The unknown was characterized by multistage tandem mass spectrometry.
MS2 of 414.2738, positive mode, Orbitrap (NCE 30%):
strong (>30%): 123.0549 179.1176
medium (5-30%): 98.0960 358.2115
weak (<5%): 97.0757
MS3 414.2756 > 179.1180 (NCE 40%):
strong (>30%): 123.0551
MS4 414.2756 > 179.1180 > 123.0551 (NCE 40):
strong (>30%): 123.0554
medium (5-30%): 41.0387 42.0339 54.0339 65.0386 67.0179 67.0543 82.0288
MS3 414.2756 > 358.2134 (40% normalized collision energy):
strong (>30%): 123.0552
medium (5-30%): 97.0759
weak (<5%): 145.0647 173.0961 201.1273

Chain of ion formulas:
C24H36N3O3+ -(C14H21NO2)-> C10H15N2O+ -(C4H8)-> C6H7N2O+
C24H36N3O3+ -(C4H8)-> C20H28N3O3+
Which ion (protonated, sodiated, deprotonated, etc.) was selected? [M+H]+. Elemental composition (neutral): C24H35N3O3. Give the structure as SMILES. CCOc1ccc(C2(CNC(=O)c3c(C)nn(C(C)(C)C)c3C)CCOCC2)cc1.
